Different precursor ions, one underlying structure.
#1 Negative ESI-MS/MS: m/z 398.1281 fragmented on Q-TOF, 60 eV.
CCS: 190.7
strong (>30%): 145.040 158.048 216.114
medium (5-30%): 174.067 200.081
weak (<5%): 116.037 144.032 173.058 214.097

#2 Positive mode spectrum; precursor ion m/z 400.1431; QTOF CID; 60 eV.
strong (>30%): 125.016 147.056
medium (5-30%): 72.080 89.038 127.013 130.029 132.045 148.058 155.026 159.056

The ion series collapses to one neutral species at 399.1354 from 398.1281 as [M-H]-; 399.1358 from 400.1431 as [M+H]+.
Determine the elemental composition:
C21H22ClN3O3
Major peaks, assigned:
from the [M-H]- precursor, 216.114 C12H14N3O-; 174.067 C9H8N3O-; 145.040 C8H5N2O-
Proposed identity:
2-(5-chloro-2-methoxyphenyl)-N-[(4-oxo-3,4-dihydroquinazolin-2-yl)methyl]-N-(propan-2-yl)acetamide
What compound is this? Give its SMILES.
COc1ccc(Cl)cc1CC(=O)N(Cc1nc2ccccc2c(=O)[nH]1)C(C)C
